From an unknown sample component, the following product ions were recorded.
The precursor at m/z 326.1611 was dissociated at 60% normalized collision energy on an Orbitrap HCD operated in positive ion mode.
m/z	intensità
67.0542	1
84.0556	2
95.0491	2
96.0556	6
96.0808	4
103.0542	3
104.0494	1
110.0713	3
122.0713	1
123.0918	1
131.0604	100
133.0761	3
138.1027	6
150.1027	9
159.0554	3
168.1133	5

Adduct [M+H]+ -> M = 326.1611 - 1.0073 = 325.1538 Da
Got 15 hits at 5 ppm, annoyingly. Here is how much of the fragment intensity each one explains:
C17H19N5O2 -0.2 ppm, 100%
C12H20ClN9 +2.5 ppm, 95%
C12H22F3N5S -3.0 ppm, 23%
C14H20FN5O3 -3.7 ppm, 100%
C12H19F4N5O +3.8 ppm, 28%
Parsimony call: C17H19N5O2 (-0.2 ppm, RDBE 11) beats C14H20FN5O3, which covers the fragments equally but needs more heteroatom kinds.
Product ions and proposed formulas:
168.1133 C8H14N3O+, loss of C9H6N2O
150.1027 C8H12N3+, loss of C9H8N2O2
138.1027 C7H12N3+, loss of C10H8N2O2
133.0761 C8H9N2+, loss of C9H11N3O2
131.0604 C8H7N2+, loss of C9H13N3O2
96.0556 C4H6N3+, loss of C13H14N2O2
Best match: O=C(Cc1ccc2cn[nH]c2c1)Nc1cc(C2CCOCC2)[nH]n1 [C17H19N5O2]
